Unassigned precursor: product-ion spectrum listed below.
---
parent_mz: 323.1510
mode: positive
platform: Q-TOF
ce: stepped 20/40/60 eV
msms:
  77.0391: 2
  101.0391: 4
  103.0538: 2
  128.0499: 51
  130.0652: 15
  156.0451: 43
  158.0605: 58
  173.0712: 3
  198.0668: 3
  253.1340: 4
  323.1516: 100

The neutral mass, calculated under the [M+H]+ assumption, is 323.1510 - 1.0073 = 322.1437 Da.
Formula: C18H18N4O2, +2.3 ppm, RDBE 12 (one of 39 candidates at 10 ppm).
Which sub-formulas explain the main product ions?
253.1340 C16H17N2O+, loss of C2H2N2O
158.0605 C10H8NO+, loss of C8H11N3O
156.0451 C10H6NO+, loss of C8H13N3O
130.0652 C9H8N+, loss of C9H11N3O2
128.0499 C9H6N+, loss of C9H13N3O2
Substructure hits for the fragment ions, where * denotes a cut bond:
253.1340 *C1CCCCCN1C(=O)c1cccc2ncccc12
158.0605 *C(=O)c1cccc2ncccc12
156.0451 *C(=O)c1cccc2ncccc12
130.0652 *c1cccc2ncccc12
The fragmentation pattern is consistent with O=C(c1cccc2ncccc12)N1CCCCCC1c1ncon1, formula C18H18N4O2.
